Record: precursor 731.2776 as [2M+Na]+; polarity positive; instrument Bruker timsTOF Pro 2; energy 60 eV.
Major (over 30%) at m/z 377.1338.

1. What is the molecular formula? C17H26N2O2S2
